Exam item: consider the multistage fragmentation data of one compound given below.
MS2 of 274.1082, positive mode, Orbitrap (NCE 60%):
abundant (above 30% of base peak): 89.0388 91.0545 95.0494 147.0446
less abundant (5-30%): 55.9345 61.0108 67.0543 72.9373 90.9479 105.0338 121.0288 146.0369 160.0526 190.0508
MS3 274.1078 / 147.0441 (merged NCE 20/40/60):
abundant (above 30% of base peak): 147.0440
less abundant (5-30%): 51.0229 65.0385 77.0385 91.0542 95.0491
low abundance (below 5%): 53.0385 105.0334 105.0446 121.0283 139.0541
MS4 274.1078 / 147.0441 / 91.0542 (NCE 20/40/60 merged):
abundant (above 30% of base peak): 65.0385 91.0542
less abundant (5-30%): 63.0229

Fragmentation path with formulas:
C15H16NO4+, minus C6H9NO2 gives C9H7O2+, minus C2O2 gives C7H7+
{"adduct": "[M+H]+", "formula": "C15H15NO4", "smiles": "O=C(NCC1(O)CCC1)c1cc(=O)c2ccccc2o1"}
